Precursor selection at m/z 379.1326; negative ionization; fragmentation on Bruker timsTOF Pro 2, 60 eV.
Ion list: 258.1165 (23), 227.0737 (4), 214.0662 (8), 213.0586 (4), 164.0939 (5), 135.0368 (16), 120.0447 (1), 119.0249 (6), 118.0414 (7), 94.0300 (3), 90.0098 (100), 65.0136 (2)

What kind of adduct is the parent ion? [M-H]-
Which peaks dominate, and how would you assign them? 258.1165 C13H13FN5-, 164.0939 C7H10N5-, 119.0249 C6H3N2O-, 118.0414 C6H4N3-, 90.0098 C4N3-
Composition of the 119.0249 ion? C6H3N2O-
Assigned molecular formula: C19H17FN6O2
So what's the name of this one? N-{3-[5-amino-4-cyano-1-(4-fluorophenyl)-1H-pyrazol-3-yl]propyl}-3-hydroxypyridine-2-carboxamide
Proposed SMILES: N#Cc1c(CCCNC(=O)c2ncccc2O)nn(-c2ccc(F)cc2)c1N
